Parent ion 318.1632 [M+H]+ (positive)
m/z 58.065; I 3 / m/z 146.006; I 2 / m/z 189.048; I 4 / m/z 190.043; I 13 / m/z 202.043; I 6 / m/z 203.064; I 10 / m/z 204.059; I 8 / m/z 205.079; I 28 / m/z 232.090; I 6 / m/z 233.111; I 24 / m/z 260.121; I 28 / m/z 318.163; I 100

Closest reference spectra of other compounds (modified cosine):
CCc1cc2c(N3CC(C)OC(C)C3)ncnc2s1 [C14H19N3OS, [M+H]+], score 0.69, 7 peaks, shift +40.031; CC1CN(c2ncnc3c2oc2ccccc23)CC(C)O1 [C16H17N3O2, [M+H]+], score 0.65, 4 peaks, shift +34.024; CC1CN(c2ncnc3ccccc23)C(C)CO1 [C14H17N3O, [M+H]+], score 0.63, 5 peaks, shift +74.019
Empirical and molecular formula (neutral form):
C17H23N3OS
What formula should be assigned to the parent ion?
C17H24N3OS+
Enter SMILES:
CC1CN(c2ncnc3sc4c(c23)CCCCC4)CC(C)O1
Instrument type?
Orbitrap ID-X, MSn scans merged into one pseudo-MS2
Collision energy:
stepped or merged NCE 20/40/60/75
